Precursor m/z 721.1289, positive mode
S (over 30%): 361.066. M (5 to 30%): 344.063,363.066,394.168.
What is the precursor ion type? [2M+H]+
Composition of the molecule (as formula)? C14H12ClF3N4O2
Which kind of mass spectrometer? Bruker timsTOF Pro 2
CE: 40 eV
Collision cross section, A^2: 238.1
